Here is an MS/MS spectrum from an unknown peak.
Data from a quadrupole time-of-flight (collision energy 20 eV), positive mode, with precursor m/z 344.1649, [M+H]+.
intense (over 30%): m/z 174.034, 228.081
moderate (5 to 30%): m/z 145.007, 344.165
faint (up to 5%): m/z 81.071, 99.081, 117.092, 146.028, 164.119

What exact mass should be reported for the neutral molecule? 343.1566
Composition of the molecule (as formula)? C15H25N3O4S
Annotated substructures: sulfonamide, piperidine, pyrazole
Identify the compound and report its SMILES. Cn1nccc1S(=O)(=O)N1CCC(OCC2CCCCO2)CC1
